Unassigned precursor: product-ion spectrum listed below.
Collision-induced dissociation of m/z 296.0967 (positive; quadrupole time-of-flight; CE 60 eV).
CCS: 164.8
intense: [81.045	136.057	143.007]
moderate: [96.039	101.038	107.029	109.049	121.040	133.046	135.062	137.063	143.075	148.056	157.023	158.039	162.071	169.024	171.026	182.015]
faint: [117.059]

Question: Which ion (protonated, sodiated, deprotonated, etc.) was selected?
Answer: [M+H]+
Question: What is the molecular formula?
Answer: C14H15ClFN3O
Question: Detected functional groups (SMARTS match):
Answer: tertiary amine; benzene ring; morpholine; imidazole; aryl fluoride; aryl chloride
Question: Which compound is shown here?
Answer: 2-(2-chloro-4-fluorophenyl)-4-[(1H-imidazol-4-yl)methyl]morpholine
Question: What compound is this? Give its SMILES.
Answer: Fc1ccc(C2CN(Cc3c[nH]cn3)CCO2)c(Cl)c1
